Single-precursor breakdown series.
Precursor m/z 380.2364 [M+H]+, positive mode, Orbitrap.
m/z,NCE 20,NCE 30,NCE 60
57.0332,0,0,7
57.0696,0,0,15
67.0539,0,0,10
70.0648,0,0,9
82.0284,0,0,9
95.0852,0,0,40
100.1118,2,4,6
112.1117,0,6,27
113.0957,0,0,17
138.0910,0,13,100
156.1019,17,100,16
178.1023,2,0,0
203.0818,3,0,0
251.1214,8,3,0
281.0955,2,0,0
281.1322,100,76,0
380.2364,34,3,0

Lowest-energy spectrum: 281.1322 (C14H21N2O2S+) on top. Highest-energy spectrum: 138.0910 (C8H12NO+) on top.
1. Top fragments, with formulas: 281.1322 C14H21N2O2S+; 156.1019 C8H14NO2+; 138.0910 C8H12NO+; 113.0957 C7H13O+; 112.1117 C7H14N+; 95.0852 C7H11+; 67.0539 C5H7+; 57.0696 C4H9+
2. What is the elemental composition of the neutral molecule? C20H33N3O2S
3. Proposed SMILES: CC1CCN(C(CNC(=O)N2CCC(O)C(C)(C)C2)c2cccs2)CC1
